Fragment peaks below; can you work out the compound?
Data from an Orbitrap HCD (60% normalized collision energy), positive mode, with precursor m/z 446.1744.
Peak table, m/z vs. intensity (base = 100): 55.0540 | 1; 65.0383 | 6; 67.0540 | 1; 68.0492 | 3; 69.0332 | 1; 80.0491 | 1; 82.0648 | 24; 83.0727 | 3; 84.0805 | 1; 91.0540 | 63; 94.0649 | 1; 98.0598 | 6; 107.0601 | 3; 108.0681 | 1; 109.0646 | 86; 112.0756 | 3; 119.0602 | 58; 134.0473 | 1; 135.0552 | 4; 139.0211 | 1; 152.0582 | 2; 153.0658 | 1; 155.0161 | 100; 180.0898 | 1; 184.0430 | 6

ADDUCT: [M+H]+
PRECURSOR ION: C22H28N3O5S+
FRAGMENTS: 184.0430 C8H10NO2S+, 155.0161 C7H7O2S+, 135.0552 C7H7N2O+, 119.0602 C7H7N2+, 98.0598 C5H8NO+, 91.0540 C7H7+, 82.0648 C5H8N+, 65.0383 C5H5+
FORMULA: C22H27N3O5S
RDBE: 11
SMILES: CCOC(=O)Nc1ccc(NC(=O)C2CCN(S(=O)(=O)c3ccc(C)cc3)CC2)cc1
